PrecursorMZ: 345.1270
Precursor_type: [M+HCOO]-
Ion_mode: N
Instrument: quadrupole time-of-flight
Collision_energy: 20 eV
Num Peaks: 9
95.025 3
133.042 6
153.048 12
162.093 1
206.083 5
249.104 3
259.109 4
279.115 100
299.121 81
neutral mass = 300.1285
formula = C14H18F2N2O3
smiles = O=C(NCC1CCOc2ccccc21)NCC(F)(F)CO
